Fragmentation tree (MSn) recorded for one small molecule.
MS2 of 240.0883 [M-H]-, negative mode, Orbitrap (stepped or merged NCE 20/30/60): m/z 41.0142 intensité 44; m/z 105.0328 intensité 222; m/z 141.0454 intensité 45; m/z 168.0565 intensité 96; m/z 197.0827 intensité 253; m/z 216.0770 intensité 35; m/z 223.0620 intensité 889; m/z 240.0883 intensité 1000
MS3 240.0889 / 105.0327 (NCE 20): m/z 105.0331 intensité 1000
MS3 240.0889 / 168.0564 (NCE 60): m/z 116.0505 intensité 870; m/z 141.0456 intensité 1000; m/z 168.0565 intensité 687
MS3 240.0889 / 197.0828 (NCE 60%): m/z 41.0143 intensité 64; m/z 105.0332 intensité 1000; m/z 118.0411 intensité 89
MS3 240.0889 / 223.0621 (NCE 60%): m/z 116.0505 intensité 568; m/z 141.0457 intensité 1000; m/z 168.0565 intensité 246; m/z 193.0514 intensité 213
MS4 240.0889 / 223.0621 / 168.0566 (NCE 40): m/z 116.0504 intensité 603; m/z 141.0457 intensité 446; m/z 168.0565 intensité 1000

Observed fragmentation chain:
C12H10N5O-, minus C7H7N2O gives C5H3N3-
C12H10N5O-, minus CHNO gives C11H9N4-
C12H10N5O-, minus H3N gives C12H7N4O-, minus C2HNO gives C10H6N3-
Which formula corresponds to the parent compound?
C12H11N5O
Chemical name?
2-amino-7-(pyridin-3-ylmethyl)-1,5-dihydropyrrolo[3,2-d]pyrimidin-4-one
Elucidated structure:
Nc1nc(=O)c2[nH]cc(Cc3cccnc3)c2[nH]1
